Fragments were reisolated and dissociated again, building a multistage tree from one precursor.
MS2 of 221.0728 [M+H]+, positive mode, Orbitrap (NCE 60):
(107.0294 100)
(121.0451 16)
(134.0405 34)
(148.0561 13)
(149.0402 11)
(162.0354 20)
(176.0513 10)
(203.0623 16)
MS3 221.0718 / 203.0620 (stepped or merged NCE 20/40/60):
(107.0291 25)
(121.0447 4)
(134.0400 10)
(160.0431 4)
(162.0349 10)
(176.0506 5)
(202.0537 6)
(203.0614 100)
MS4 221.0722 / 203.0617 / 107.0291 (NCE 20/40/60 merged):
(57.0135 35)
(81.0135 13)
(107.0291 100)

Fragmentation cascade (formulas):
C11H10FN2O2+, minus H2O gives C11H8FN2O+, minus C4H4N2O gives C7H4F+
1. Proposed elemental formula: C11H9FN2O2
2. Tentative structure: Cn1cncc1-c1cc(F)ccc1C(=O)O
